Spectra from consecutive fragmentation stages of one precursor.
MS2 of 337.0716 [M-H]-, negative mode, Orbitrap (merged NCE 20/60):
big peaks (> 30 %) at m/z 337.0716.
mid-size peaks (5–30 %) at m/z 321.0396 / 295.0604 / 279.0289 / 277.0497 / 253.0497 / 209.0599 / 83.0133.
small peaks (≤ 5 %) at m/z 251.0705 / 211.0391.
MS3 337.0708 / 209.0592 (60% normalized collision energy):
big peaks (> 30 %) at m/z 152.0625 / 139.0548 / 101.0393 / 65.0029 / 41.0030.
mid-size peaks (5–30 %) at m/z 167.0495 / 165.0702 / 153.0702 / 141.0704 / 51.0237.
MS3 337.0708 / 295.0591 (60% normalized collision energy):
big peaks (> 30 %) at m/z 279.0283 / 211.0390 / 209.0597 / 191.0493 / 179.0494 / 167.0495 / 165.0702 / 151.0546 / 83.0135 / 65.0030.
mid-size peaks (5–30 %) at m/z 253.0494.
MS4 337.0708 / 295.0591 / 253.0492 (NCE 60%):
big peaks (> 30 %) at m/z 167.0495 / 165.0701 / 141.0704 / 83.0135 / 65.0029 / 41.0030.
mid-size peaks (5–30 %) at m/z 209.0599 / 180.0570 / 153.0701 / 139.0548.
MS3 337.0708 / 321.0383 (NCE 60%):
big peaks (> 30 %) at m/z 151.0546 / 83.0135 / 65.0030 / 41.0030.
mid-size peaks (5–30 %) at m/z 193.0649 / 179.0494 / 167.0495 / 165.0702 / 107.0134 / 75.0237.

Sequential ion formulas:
C19H13O6-, minus C5H4O4 gives C14H9O2-
C19H13O6-, minus C2H2O gives C17H11O5-, minus C2H2O gives C15H9O4-
C19H13O6-, minus CH4 gives C18H9O6-
1. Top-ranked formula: C19H14O6
2. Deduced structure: Oc1c(C(C)=O)c(O)c(C(C)=O)c2oc(=O)cc(-c3ccccc3)c12
